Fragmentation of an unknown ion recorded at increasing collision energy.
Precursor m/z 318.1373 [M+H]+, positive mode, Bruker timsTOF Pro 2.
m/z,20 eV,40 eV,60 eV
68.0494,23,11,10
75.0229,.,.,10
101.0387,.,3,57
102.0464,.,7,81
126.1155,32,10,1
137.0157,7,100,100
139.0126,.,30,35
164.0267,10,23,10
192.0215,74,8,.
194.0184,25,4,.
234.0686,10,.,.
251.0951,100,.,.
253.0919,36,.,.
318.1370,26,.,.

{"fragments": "192.0215 C10H7ClNO+; 164.0267 C9H7ClN+; 126.1155 C7H14N2+; 68.0494 C4H6N+", "formula": "C17H20ClN3O", "smiles": "N1CCC(N(Cc2coc(-c3cccc(Cl)c3)n2)C2CC2)C1", "name": "N-{[2-(3-chlorophenyl)-1,3-oxazol-4-yl]methyl}-N-cyclopropylpyrrolidin-3-amine"}
